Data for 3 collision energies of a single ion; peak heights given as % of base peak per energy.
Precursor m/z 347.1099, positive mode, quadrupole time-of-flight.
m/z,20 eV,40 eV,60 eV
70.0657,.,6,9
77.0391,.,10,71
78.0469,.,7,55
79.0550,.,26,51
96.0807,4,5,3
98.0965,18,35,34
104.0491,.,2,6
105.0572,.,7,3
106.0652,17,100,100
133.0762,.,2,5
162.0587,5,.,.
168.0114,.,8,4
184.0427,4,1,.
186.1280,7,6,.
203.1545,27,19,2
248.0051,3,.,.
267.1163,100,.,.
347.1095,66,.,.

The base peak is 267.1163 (C13H19N2O2S+) when the collision energy is low and 106.0652 (C7H8N+) when it is high.
1. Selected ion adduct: [M+H]+
2. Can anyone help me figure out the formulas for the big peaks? 267.1163 C13H19N2O2S+; 106.0652 C7H8N+; 98.0965 C6H12N+; 79.0550 C6H7+; 78.0469 C6H6+; 77.0391 C6H5+
3. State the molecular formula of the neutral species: C14H22N2O4S2
4. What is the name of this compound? N-[3-(methanesulfonylmethyl)phenyl]azepane-1-sulfonamide
5. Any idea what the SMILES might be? CS(=O)(=O)Cc1cccc(NS(=O)(=O)N2CCCCCC2)c1
